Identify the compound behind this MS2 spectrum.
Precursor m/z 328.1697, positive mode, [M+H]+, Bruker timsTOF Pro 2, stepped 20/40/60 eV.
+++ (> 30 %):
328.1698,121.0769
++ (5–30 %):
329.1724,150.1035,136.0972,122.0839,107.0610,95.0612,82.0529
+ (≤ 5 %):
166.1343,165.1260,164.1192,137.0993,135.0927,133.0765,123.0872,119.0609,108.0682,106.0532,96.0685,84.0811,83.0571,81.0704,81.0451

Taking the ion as [M+H]+, the neutral mass is 328.1697 - 1.0073 = 327.1624 Da.
35 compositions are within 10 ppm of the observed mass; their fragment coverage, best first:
C10H20F3N7O2 -1.9 ppm, 88%
C15H25N3O3S +2.3 ppm, 88%
C11H24F2N5O2P -3.5 ppm, 88%
C12H21N7O4 -9.4 ppm, 88%
Both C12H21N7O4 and C15H25N3O3S rationalize the MS/MS pattern to the same extent, and the correct formula is C15H25N3O3S (+2.3 ppm, RDBE 5).
Top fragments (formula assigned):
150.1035 C8H12N3+, loss of C7H14O3S
121.0769 C7H9N2+, loss of C8H17NO3S
107.0610 C6H7N2+, loss of C9H19NO3S
96.0685 C5H8N2+, loss of C10H18NO3S
95.0612 C5H7N2+, loss of C10H19NO3S
82.0529 C4H6N2+, loss of C11H20NO3S
81.0451 C4H5N2+, loss of C11H21NO3S
Fragmentation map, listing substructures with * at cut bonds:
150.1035 *N(*)CC1CCc2nccn2C1
121.0769 *C1CCc2nccn2C1
107.0610 *CCc1nccn1C*
The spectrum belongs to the C15H25N3O3S compound CN(CC1CCc2nccn2C1)S(=O)(=O)CCC1CCCO1.
